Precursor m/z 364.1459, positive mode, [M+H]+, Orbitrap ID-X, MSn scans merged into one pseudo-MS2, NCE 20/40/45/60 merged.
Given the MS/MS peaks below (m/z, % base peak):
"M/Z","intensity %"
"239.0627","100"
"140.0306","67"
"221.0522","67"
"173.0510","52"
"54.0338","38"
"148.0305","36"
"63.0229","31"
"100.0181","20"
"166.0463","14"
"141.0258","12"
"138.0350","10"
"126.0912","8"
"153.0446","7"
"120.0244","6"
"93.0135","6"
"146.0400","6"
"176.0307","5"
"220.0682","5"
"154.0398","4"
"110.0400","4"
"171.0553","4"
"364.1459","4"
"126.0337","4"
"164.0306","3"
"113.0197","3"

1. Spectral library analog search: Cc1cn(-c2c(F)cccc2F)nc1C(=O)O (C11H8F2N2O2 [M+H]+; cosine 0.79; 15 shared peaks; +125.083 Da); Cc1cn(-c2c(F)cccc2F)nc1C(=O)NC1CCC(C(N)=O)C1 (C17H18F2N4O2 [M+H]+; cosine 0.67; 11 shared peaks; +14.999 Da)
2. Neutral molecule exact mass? 363.1394
3. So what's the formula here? C18H19F2N3O3
4. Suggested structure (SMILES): Cc1cn(-c2c(F)cccc2F)nc1C(=O)N1CCOCC12CCOC2
